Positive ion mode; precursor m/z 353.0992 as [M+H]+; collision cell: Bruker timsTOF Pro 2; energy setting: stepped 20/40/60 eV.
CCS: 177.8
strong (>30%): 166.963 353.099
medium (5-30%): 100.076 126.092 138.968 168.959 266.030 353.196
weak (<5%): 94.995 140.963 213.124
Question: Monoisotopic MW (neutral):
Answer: 352.0915
Question: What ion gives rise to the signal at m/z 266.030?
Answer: C12H12NO2S2+
Question: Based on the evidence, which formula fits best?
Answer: C16H20N2O3S2
Question: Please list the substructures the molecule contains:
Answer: amide; tertiary amine; morpholine; thiophene
Question: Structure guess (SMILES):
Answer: O=C(c1cc2sccc2s1)N1CCOC(CN2CCOCC2)C1
